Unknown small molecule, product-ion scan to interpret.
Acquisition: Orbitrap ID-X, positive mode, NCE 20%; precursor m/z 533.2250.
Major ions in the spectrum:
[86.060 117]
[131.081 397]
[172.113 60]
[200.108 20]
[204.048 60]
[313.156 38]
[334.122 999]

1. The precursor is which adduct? [M+H]+
2. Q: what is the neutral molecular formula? C26H33FN4O5S
3. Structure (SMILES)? Cc1ncsc1-c1ccc(CNC(=O)C2CC(O)CN2C(=O)C(NC(=O)C2(F)CC2)C(C)(C)C)c(O)c1
